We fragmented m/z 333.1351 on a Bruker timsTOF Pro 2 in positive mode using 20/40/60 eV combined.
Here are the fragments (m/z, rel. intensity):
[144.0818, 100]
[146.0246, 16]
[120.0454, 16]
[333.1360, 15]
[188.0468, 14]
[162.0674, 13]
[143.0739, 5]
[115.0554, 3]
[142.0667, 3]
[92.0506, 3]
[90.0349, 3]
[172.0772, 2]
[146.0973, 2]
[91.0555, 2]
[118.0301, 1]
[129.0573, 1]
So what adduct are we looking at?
[M+H]+
Identify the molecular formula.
C19H16N4O2
Structure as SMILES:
Cc1ccc2c(CC(=O)Nc3ccc(-c4nnco4)cc3)c[nH]c2c1
What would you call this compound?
2-(6-methyl-1H-indol-3-yl)-N-[4-(1,3,4-oxadiazol-2-yl)phenyl]acetamide
